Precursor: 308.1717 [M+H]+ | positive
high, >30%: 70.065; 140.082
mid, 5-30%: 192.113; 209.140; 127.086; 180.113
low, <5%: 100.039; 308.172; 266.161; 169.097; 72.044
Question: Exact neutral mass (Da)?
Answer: 307.1644
Question: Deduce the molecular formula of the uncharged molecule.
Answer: C14H21N5O3
Question: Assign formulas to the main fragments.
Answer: 192.113 C10H14N3O+, 140.082 C6H10N3O+, 70.065 C4H8N+
Question: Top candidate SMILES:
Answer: CC(=O)NCC(=O)N1CCC(Oc2ccc(N(C)C)nn2)C1
Question: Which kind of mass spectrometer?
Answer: Orbitrap ID-X
Question: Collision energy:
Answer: NCE 30
